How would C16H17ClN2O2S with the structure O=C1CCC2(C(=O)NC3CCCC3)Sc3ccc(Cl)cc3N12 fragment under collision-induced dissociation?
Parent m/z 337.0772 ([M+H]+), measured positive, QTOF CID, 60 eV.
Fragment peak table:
195.9986 100 C9H7ClNS+
181.9832 100 C8H5ClNS+
161.0301 13 C9H7NS+
142.9723 54 C6H4ClS+
108.0035 21 C6H4S+
Collision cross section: 176.5
